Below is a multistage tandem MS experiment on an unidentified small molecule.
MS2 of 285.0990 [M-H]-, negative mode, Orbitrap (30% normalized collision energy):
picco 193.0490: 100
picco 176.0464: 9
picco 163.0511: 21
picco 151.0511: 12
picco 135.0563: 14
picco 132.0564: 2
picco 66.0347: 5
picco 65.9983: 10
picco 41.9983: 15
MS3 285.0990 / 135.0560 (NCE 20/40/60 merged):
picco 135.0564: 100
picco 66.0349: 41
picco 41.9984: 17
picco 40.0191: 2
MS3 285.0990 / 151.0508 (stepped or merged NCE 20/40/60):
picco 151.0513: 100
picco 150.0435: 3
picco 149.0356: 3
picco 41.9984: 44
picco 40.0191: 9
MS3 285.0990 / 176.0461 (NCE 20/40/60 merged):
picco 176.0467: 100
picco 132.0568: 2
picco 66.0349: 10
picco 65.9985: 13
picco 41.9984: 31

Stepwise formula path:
C14H13N4O3-, minus C7H6N2O2 gives C7H7N2O-
C14H13N4O3-, minus C7H6N2O gives C7H7N2O2-
C14H13N4O3-, minus C6H7NO gives C8H6N3O2-
- Provide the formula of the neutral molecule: C14H14N4O3
- Structural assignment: O=C(NOCc1cccnc1)c1cc(=O)[nH]c(C2CC2)n1
